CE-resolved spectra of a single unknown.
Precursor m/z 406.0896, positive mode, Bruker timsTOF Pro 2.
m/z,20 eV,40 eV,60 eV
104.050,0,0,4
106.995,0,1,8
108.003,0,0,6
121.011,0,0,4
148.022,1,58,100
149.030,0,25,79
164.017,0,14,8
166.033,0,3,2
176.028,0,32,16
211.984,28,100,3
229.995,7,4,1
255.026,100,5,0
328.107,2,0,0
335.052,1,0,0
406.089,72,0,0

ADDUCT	[M+H]+
FRAGMENTS	211.984 C8H6NO2S2+, 149.030 C8H7NS+, 148.022 C8H6NS+
FORMULA	C18H19N3O4S2
SMILES	COc1cccc(NC(=O)CN(C)S(=O)(=O)c2ccc3nc(C)sc3c2)c1
